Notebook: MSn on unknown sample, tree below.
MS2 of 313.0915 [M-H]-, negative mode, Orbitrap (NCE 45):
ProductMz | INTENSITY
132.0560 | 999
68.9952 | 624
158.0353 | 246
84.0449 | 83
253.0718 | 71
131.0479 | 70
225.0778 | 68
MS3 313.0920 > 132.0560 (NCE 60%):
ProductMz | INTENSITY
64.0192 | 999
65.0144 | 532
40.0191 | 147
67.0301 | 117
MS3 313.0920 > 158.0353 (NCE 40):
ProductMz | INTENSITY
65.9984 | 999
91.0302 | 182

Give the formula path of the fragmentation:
C13H12F3N4O2- -(C6H6F3NO2)-> C7H6N3-
C13H12F3N4O2- -(C5H8F3NO)-> C8H4N3O-
Formula: C13H13F3N4O2
Smiles: Nc1ccn2ncc(C(=O)N3CCOC(C(F)(F)F)C3)c2c1
